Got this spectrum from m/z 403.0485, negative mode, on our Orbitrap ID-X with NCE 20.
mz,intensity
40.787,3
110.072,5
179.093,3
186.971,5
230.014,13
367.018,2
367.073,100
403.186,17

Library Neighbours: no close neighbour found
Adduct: [M+Cl]-
Neutral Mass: 368.0807
Candidate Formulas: C9H23Cl2FN6S2 (+1.2 ppm), C9H19F3N4O4S2 (-2.4 ppm), C9H16F4N4O5S (+3.7 ppm), C12H23Cl2FO7 (-3.8 ppm), C16H18Cl2N4O2 (-4.3 ppm); 83 CHNOPSFCl formulas within 5 ppm
Formula: C16H18Cl2N4O2
Fragments: 367.073 C16H17Cl2N4O2-, 230.014 C10H10Cl2NO-, 186.971 C8H5Cl2O-
Neutral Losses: ClH (hydrogen chloride) to 367.073
Smiles: Cc1cc(NC(=O)N2CCOC(c3ccc(Cl)c(Cl)c3)C2)n(C)n1
